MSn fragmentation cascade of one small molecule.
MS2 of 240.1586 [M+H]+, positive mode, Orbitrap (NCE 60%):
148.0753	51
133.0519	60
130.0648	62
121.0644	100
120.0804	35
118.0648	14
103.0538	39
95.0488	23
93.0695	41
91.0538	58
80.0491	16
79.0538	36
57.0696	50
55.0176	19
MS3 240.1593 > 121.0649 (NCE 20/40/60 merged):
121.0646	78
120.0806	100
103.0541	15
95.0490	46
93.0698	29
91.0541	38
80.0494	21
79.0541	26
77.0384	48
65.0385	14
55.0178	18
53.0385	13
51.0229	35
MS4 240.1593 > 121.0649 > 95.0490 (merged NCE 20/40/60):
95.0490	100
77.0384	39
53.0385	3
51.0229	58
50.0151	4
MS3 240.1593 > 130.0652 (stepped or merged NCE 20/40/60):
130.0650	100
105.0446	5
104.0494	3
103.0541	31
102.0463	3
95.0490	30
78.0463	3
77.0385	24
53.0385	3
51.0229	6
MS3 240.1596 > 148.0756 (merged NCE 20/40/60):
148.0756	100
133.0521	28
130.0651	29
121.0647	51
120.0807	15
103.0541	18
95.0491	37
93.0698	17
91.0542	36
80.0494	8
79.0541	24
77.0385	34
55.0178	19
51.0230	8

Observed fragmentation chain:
C13H22NO3+ -(C5H13NO2)-> C8H9O+ -(C2H2)-> C6H7O+
C13H22NO3+ -(C4H14O3)-> C9H8N+
C13H22NO3+ -(C4H12O2)-> C9H10NO+
1. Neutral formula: C13H21NO3
2. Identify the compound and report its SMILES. CC(C)(C)NCC(O)c1ccc(O)c(CO)c1
3. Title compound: Salbutamol
